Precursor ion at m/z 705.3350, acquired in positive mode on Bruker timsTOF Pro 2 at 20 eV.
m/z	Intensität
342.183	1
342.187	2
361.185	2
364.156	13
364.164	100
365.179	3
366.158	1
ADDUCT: [2M+Na]+
FORMULA: C19H23N3O3
